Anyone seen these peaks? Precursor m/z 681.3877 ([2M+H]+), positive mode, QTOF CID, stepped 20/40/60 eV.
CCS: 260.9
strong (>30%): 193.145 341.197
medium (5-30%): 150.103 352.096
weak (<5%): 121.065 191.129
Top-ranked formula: C19H24N4O2. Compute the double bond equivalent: 10. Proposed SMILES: COc1cccc(CC(=O)N2CCN(c3ncc(C)c(C)n3)CC2)c1.
